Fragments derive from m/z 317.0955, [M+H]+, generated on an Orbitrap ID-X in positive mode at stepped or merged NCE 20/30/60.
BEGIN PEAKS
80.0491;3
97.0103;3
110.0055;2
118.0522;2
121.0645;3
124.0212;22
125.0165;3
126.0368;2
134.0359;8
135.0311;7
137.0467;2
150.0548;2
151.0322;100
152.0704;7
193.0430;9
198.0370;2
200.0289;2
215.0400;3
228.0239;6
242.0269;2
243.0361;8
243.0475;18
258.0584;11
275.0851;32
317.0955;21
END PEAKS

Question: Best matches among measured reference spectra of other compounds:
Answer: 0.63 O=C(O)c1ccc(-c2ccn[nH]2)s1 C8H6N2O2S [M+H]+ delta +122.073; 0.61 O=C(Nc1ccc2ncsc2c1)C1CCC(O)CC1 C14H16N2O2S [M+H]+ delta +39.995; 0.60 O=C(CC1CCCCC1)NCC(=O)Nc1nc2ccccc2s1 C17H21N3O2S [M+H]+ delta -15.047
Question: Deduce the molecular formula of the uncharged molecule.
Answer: C16H16N2O3S
Question: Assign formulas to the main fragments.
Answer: 275.0851 C14H15N2O2S+, 151.0322 C7H7N2S+, 124.0212 C6H6NS+
Question: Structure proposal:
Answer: COc1ccc(C2CC(c3ccsc3)=NN2C(C)=O)cc1O
